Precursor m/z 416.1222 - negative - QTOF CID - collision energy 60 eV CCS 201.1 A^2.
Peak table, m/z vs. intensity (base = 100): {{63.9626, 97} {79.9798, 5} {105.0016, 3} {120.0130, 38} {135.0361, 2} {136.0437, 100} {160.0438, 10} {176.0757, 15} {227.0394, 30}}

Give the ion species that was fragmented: [M-H]-. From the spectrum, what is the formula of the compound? C19H23N5O2S2. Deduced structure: CC(C)(C)NS(=O)(=O)C1(CNc2nc(-c3ccccn3)nc3sccc23)CC1.
